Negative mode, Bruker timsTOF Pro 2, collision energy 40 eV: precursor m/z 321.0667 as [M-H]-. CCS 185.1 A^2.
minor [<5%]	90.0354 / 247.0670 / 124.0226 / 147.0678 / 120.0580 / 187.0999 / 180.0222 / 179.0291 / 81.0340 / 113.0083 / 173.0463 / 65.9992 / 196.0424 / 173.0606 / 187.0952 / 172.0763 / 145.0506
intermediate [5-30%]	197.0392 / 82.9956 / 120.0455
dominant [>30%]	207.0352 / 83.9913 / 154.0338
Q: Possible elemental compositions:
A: C18H14ClF3 (+1.1 ppm), C13H14N4O4S (+1.2 ppm), C7H17Cl2FN6O3 (+5.1 ppm); 82 CHNOPSFCl formulas within 10 ppm
Q: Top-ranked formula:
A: C13H14N4O4S
Q: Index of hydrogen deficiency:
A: 9
Q: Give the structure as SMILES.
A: O=C(O)Cn1ccc(NC(=O)c2csc(C3CCCO3)n2)n1
